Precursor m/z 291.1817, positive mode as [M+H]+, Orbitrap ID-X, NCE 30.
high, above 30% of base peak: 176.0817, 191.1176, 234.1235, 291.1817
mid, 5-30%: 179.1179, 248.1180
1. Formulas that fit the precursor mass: C15H22N4O2 (+0.5 ppm), C8H22N10S (-1.9 ppm), C12H23FN4O3 (-3.4 ppm), C10H23ClN8 (+3.5 ppm), C10H22F4N4O (+5.0 ppm); 6 CHNOPSFCl formulas within 5 ppm
2. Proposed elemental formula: C15H22N4O2
3. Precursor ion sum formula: C15H23N4O2+
4. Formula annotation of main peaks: 234.1235 C12H16N3O2+; 191.1176 C11H15N2O+; 179.1179 C10H15N2O+; 176.0817 C9H10N3O+
5. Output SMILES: CC1CN(c2ccc(CNC(=O)NC3CC3)cn2)CCO1
